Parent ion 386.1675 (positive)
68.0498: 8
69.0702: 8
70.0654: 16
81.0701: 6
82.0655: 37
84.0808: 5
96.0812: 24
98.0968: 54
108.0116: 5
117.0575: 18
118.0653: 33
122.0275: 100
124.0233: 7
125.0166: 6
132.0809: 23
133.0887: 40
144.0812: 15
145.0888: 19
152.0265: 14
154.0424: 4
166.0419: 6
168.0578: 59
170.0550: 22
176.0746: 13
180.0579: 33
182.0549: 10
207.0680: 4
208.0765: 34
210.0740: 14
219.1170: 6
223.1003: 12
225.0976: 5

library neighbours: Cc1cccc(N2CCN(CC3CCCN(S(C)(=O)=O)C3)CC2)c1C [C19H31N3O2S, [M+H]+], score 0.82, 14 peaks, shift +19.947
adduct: [M+H]+
neutral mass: 385.1591
formula: C18H28ClN3O2S
smiles: N1(CC2CCCN(S(C)(=O)=O)C2)CCN(c2cc(Cl)ccc2C)CC1
name: 1-(5-chloro-2-methylphenyl)-4-[(1-methanesulfonylpiperidin-3-yl)methyl]piperazine
instrument: Bruker timsTOF Pro 2
collision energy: 60 eV
ccs: 192.8
